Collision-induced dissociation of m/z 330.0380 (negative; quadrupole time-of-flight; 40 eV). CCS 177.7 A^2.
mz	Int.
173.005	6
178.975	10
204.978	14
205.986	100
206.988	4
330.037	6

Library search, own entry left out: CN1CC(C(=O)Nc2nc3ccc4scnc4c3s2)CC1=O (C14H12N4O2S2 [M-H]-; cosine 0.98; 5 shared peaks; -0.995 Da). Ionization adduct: [M-H]-. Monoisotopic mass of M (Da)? 331.0449. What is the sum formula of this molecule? C15H13N3O2S2. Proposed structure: C=CC1OCCC1C(=O)Nc1nc2ccc3scnc3c2s1.
